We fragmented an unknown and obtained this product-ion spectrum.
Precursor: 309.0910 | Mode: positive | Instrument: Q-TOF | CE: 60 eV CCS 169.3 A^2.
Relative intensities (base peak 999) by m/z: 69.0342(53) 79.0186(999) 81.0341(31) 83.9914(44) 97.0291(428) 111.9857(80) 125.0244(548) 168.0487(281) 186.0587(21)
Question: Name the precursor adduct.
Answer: [M+H]+
Question: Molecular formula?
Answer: C14H16N2O4S
Question: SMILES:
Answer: CC(C)(C)c1nc(C(=O)NCc2ccc(C(=O)O)o2)cs1
